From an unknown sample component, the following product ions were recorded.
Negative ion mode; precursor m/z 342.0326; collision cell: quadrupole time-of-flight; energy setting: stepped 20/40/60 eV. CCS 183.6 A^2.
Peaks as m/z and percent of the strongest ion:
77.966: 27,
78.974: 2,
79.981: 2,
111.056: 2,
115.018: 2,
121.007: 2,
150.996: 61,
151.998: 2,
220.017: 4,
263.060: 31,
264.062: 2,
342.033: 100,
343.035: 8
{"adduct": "[M-H]-", "precursor_ion": "C13H13ClN3O4S-", "fragments": "263.060 C13H12ClN2O2-, 220.017 C11H7ClNO2-, 150.996 C8H4ClO-, 77.966 NO2S-", "formula": "C13H14ClN3O4S", "name": "4-(5-chloro-1-benzofuran-2-carbonyl)piperazine-1-sulfonamide", "smiles": "NS(=O)(=O)N1CCN(C(=O)c2cc3cc(Cl)ccc3o2)CC1"}
